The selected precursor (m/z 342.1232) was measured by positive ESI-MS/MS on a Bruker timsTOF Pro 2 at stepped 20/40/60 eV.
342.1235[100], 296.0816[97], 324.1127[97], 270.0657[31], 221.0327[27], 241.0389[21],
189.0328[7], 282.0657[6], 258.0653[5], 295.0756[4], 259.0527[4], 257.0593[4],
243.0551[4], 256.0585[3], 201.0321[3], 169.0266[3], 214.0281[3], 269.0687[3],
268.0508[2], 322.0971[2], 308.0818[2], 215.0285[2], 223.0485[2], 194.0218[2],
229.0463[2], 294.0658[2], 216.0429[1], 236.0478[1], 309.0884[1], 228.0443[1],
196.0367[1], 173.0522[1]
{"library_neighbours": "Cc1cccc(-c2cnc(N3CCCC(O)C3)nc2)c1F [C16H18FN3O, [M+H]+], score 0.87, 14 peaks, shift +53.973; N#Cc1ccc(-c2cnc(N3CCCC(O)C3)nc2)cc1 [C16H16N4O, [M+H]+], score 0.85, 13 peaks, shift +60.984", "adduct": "[M+H]+", "candidate_formulas": "C13H25ClFN3S2 (-0.9 ppm), C16H15F4N3O (+2.3 ppm), C10H21Cl2N7O2 (+7.5 ppm); 62 CHNOPSFCl formulas within 10 ppm", "formula": "C16H15F4N3O", "fragments": "324.1127 C16H14F4N3+; 296.0816 C14H10F4N3+; 282.0657 C13H8F4N3+; 270.0657 C12H8F4N3+; 241.0389 C11H5F4N2+", "neutral_losses": "H2O (water) to 324.1127", "smiles": "c1nc(N2CCCC(O)C2)ncc1-c1ccc(F)c(C(F)(F)F)c1", "name": "1-{5-[4-fluoro-3-(trifluoromethyl)phenyl]pyrimidin-2-yl}piperidin-3-ol"}
